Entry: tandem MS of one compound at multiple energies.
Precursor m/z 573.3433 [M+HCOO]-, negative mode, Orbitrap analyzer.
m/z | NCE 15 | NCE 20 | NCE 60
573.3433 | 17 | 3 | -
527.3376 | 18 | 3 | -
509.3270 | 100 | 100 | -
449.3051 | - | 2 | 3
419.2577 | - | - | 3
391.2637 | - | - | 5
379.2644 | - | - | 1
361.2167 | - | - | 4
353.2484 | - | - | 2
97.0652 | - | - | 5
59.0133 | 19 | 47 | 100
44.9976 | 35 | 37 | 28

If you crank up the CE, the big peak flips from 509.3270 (C32H45O5-) to 59.0133 (C2H3O2-).
Empirical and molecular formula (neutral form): C32H48O6
What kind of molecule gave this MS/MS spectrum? Lipids and lipid-like molecules / Prenol lipids
What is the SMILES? CC(=O)OC(CC(C)C1=C2CC(O)C3C4(C)CCC(=O)C(C)(C)C4CCC3(C)C2(C)CC1=O)C1OC1(C)C
So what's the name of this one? Alisol C monoacetate
